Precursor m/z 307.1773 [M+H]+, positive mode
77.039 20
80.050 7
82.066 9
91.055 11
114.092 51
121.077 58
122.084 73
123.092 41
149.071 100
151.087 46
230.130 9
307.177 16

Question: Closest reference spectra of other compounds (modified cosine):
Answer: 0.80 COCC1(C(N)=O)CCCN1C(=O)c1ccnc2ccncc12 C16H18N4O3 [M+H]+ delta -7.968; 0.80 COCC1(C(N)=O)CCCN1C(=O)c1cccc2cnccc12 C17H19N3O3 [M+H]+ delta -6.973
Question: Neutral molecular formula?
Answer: C15H22N4O3
Question: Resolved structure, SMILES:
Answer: C1(COC)(C(N)=O)CCCN1C(=O)c1cc(C)nnc1CC
Question: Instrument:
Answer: Bruker timsTOF Pro 2
Question: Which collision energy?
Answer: 40 eV
Question: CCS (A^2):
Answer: 173.0
